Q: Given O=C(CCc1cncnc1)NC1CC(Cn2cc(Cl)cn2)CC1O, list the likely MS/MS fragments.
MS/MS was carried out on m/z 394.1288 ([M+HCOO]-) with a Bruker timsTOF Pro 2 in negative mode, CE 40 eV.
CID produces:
[100.9904,100] "C3H2ClN2-";[107.0611,4] "C6H7N2-";[133.0415,3] "C7H5N2O-";[150.0670,18] "C7H8N3O-";[330.1128,3] "C16H17ClN5O-";[348.1238,10] "C16H19ClN5O2-"
